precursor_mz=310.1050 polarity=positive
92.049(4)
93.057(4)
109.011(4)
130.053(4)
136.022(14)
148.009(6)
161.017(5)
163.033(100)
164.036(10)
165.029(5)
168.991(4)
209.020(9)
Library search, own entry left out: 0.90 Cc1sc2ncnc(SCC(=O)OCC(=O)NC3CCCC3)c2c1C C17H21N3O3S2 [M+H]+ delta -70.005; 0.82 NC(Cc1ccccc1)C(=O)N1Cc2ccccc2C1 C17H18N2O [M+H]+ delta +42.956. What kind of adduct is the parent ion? [M+H]+. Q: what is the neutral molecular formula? C14H19N3OS2. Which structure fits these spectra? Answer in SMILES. Cc1sc2ncnc(SCC(=O)NC(C)(C)C)c2c1C. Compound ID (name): N-tert-butyl-2-({5,6-dimethylthieno[2,3-d]pyrimidin-4-yl}sulfanyl)acetamide. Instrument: Bruker timsTOF Pro 2. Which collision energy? 60 eV. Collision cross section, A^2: 174.1.
